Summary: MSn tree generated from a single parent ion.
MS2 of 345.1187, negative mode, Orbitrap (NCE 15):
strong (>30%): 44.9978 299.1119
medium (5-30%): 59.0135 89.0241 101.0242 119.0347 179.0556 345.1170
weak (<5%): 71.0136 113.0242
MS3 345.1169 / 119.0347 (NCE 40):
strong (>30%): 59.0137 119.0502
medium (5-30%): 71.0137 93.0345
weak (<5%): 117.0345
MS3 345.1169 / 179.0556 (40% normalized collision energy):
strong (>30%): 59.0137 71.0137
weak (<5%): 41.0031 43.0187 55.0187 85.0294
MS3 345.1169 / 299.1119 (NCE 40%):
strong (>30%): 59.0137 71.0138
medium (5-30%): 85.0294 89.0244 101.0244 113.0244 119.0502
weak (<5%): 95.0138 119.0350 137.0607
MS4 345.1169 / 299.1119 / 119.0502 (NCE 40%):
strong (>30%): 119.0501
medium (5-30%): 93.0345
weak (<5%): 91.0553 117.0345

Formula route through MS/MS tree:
C15H21O9-, minus C11H14O5 gives C4H7O4-
C15H21O9-, minus C9H10O3 gives C6H11O6-
C15H21O9-, minus CH2O2 gives C14H19O7-, minus C6H12O6 gives C8H7O-
{"adduct": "[M+HCOO]-", "formula": "C14H20O7", "smiles": "OCC1OC(OCCc2ccc(O)cc2)C(O)C(O)C1O", "name": "Salidroside"}
